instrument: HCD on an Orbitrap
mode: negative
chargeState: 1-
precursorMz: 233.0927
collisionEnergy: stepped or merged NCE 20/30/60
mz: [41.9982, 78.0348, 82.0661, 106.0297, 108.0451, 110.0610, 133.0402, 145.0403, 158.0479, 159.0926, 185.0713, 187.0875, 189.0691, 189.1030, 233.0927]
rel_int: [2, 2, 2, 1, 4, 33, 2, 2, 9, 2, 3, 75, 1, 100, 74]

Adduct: [M-H]-
Formula: C12H14N2O3
Smiles: O=C(O)C1CCCCN1C(=O)c1cccnc1
